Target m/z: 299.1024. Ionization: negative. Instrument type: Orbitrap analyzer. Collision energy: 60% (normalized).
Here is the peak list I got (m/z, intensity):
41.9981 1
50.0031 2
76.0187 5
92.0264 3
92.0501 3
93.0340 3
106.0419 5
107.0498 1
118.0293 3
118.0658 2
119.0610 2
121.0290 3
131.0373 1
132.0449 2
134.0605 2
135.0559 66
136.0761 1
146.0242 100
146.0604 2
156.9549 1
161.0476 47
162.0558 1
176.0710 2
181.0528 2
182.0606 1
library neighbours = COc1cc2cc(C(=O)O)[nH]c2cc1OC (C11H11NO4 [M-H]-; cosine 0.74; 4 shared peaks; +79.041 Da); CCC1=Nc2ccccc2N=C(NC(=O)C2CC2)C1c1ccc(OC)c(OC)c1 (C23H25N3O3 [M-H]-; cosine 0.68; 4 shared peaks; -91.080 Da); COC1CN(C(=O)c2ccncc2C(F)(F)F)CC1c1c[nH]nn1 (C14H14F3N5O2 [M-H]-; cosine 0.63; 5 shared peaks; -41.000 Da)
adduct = [M-H]-
formula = C16H16N2O4
fragments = 161.0476 C9H7NO2-, 146.0242 C8H4NO2-, 135.0559 C7H7N2O-
groups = carboxylic acid, amide, methoxy, benzene ring, pyridine
smiles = COc1cccc(CN(C)C(=O)c2ccc(C(=O)O)cn2)c1
